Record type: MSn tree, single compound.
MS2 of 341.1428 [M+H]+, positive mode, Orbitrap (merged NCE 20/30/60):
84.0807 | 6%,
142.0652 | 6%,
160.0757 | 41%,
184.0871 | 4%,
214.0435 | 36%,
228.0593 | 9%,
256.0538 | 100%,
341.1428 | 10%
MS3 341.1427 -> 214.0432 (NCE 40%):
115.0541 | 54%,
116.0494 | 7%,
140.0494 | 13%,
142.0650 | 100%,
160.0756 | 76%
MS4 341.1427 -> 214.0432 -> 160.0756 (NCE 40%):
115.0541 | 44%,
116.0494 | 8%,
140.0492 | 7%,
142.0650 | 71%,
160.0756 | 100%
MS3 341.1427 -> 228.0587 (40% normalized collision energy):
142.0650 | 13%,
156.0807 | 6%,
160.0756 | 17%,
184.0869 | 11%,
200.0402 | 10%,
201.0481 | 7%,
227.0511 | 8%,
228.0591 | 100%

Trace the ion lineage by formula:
C18H21N4OS+ -(C7H13NO)-> C11H8N3S+
C18H21N4OS+ -(C6H11NO)-> C12H10N3S+
Neutral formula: C18H20N4OS
Resolved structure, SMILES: Cc1cc2nnc(SCC(=O)N3CCCCC3)n2c2ccccc12
Which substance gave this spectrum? 5-methyl[1,2,4]triazolo[4,3-a]quinolin-1-yl 2-oxo-2-piperidin-1-ylethyl sulfide
